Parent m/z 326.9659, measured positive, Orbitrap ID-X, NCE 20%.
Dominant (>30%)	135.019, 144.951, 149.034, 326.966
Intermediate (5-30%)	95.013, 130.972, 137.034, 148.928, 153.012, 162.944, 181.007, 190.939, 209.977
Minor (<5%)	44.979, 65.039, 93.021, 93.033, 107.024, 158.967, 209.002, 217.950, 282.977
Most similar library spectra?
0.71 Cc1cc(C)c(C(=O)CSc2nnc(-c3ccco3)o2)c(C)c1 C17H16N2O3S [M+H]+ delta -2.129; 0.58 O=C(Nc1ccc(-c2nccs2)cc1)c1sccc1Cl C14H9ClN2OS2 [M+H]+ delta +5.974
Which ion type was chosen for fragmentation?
[M+H]+
Give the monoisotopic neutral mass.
325.9587
Candidate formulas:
C12H7ClN2O3S2 (-0.1 ppm), C9HF2N6O2PS (-0.3 ppm), C8H11ClF3O2PS2 (+2.3 ppm); 42 CHNOPSFCl formulas within 5 ppm
What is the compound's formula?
C12H7ClN2O3S2
Report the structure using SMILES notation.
O=C(CSc1nnc(-c2ccco2)o1)c1ccc(Cl)s1
